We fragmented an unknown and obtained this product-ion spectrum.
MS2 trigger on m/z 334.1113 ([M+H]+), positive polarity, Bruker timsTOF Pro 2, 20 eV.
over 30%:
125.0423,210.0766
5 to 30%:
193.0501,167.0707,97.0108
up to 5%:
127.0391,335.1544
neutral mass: 333.1035
precursor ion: C17H20NO4S+
fragments: 210.0766 C10H12NO4+, 193.0501 C10H9O4+, 167.0707 C9H11O3+, 125.0423 C7H9S+, 97.0108 C5H5S+
formula: C17H19NO4S
rdbe: 9
groups: amide, methoxy, benzene ring, thiophene
smiles: c1c(C(=O)NC(CC)c2cccs2)cc(OC)c2c1OCCO2
